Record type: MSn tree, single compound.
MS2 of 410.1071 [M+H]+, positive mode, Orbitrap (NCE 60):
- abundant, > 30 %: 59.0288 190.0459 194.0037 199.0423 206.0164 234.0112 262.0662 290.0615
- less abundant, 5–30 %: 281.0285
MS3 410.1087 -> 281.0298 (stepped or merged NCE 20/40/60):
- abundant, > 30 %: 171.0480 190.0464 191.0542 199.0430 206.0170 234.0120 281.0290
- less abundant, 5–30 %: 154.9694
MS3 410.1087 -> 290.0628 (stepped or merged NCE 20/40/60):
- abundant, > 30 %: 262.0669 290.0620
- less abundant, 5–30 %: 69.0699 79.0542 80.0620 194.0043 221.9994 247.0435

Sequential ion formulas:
C19H19ClF2N3O3+ -(C6H11NO2)-> C13H8ClF2N2O+
C19H19ClF2N3O3+ -(C4H9ClN2)-> C15H10F2NO3+
1. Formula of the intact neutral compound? C19H18ClF2N3O3
2. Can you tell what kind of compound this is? Organoheterocyclic compounds > Quinolines and derivatives > Quinoline carboxylic acids
3. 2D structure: NC1CN(c2c(F)cc3c(=O)c(C(=O)O)cn(C4CC4F)c3c2Cl)CC12CC2
4. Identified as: Sitafloxacin
